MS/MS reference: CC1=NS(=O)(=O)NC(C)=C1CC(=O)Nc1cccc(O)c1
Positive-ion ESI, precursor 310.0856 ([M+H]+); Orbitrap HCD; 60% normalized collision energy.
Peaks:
42.034	10
68.049	19
70.065	9
82.065	49
109.076	100
110.060	34
111.044	10
173.038	12
